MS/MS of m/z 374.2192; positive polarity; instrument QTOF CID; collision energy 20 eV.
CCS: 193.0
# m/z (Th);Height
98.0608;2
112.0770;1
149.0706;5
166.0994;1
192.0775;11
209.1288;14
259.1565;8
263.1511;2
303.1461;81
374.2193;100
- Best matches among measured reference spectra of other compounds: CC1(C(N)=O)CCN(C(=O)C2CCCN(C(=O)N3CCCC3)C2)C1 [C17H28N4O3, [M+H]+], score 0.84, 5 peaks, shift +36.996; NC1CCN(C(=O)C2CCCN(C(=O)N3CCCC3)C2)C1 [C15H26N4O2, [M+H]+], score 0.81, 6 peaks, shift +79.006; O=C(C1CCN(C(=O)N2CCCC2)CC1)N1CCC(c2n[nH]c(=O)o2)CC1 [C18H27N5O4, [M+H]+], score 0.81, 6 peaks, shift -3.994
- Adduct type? [M+H]+
- Candidate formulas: C19H27N5O3 (+1.4 ppm), C15H33ClFN3O4 (-6.5 ppm), C17H34F3NS2 (+9.2 ppm); 43 CHNOPSFCl formulas within 10 ppm
- Identify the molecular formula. C19H27N5O3
- Which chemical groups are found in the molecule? amide, urea, piperidine, pyrrolidine
- Output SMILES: O=C(N1CCCC1)N1CCC(C(=O)N2CCCC2c2ccc(O)nn2)CC1
- What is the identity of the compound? 6-{1-[1-(pyrrolidine-1-carbonyl)piperidine-4-carbonyl]pyrrolidin-2-yl}pyridazin-3-ol
